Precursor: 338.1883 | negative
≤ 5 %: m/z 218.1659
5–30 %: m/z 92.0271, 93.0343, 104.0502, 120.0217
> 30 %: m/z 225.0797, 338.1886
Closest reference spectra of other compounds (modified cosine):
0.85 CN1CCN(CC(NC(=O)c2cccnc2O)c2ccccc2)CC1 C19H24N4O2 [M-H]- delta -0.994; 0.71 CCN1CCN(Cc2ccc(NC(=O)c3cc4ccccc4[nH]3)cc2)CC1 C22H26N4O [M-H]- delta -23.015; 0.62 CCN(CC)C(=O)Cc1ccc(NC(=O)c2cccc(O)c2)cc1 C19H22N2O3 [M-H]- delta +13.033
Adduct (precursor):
[M-H]-
Formula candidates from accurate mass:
C17H26FN3O3 (-0.7 ppm), C20H25N3O2 (+2.7 ppm), C14H30ClN3O4 (+9.1 ppm); 29 CHNOPSFCl formulas within 10 ppm
Provide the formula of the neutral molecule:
C20H25N3O2
Tentative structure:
CCN1CCN(Cc2ccc(NC(=O)c3ccccc3O)cc2)CC1
Instrument:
Bruker timsTOF Pro 2
Which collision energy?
40 eV
Collision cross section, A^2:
195.8
